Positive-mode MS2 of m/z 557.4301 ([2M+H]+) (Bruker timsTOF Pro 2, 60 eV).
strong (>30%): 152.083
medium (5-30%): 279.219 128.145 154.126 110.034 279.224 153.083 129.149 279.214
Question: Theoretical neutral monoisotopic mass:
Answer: 278.2107
Question: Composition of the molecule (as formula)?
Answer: C15H26N4O
Question: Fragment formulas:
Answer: 279.219 C15H27N4O+; 152.083 C7H10N3O+; 128.145 C8H18N+; 110.034 C4H4N3O+
Question: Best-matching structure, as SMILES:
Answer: CCCn1cc(NC(=O)N2CCCCC2C(C)C)cn1
Question: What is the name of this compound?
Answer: 2-(propan-2-yl)-N-(1-propyl-1H-pyrazol-4-yl)piperidine-1-carboxamide
